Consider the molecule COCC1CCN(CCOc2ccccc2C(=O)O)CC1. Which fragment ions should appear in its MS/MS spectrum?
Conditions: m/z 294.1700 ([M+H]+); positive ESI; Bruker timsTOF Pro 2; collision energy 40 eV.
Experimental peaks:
strong (>30%): 156.139 124.113
medium (5-30%): 140.107 122.097 121.029 114.092 109.089 99.081 97.089 96.081 95.074 94.066 82.066 81.071 79.055
weak (<5%): 262.144 244.134 110.097 108.081 84.082
